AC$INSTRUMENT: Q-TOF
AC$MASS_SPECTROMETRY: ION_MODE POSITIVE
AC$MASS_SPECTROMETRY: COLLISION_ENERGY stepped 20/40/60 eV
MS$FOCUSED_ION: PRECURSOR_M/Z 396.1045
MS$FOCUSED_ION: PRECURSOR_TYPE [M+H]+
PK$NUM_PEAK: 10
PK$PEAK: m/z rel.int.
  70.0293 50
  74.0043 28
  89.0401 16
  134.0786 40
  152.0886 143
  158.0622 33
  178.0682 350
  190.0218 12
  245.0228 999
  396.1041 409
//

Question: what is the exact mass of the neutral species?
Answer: 395.0961
Question: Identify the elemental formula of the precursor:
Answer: C17H17ClF2N5O2+
Question: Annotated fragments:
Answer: 245.0228 C11H6ClN4O+; 178.0682 C7H10F2NO2+; 152.0886 C6H12F2NO+
Question: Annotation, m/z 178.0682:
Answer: C7H10F2NO2+
Question: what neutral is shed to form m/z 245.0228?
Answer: C6H11F2NO
Question: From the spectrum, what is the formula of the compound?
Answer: C17H16ClF2N5O2
Question: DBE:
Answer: 11
Question: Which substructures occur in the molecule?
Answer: nitrile; urea; benzene ring; morpholine; pyrazole; aryl chloride
Question: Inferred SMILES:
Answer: CC1(C(F)F)CN(C(=O)Nc2ccn(-c3ccc(Cl)cc3C#N)n2)CCO1
